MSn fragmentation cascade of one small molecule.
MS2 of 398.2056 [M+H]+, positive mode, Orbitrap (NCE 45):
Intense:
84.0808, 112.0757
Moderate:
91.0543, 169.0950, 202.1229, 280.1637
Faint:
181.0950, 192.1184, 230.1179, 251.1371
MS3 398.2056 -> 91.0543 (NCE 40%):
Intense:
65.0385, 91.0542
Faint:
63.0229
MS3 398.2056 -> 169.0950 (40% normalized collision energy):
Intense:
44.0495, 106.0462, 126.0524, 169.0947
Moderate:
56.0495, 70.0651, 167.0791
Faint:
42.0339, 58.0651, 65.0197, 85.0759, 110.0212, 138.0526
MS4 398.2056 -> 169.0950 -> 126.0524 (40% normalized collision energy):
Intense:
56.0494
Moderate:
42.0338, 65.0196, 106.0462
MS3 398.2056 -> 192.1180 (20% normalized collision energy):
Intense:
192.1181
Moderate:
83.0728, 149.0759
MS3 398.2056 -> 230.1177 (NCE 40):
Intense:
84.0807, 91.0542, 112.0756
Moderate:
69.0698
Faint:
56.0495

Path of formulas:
C20H27F3N3O2+ -(C13H20F3N3O2)-> C7H7+
C20H27F3N3O2+ -(C14H15NO2)-> C6H12F3N2+ -(C2H5N)-> C4H7F3N+
C20H27F3N3O2+ -(C6H11F3N2)-> C14H16NO2+
Q: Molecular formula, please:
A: C20H26F3N3O2
Q: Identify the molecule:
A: 2-phenyl-1-{3-[4-(2,2,2-trifluoroethyl)piperazine-1-carbonyl]piperidin-1-yl}ethan-1-one
Q: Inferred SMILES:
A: O=C(Cc1ccccc1)N1CCCC(C(=O)N2CCN(CC(F)(F)F)CC2)C1
